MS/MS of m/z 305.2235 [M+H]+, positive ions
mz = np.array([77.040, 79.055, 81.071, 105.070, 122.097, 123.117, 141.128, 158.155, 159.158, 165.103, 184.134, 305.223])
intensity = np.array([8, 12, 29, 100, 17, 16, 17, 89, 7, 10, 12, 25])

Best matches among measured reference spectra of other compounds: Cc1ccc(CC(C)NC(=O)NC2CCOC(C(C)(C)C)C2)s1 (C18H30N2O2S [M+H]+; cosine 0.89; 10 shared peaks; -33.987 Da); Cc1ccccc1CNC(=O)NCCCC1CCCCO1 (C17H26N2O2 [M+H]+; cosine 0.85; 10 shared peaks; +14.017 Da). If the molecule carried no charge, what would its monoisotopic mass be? 304.2151. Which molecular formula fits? C18H28N2O2. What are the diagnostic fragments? 77.040 = phenyl. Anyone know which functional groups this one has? urea; benzene ring. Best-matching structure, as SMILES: Cc1ccccc1CNC(=O)NCC1CCCOC1C(C)C. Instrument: Bruker timsTOF Pro 2. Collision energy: stepped 20/40/60 eV.
